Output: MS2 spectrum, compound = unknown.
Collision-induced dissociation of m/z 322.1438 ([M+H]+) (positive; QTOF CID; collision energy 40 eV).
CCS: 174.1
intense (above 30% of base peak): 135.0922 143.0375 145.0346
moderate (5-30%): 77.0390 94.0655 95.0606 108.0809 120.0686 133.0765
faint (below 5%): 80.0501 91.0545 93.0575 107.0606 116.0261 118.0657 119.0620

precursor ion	C15H21ClN5O+
formula	C15H20ClN5O
smiles	Cc1nn(CC(=O)N2CCCC2c2cnn(C)c2)c(C)c1Cl
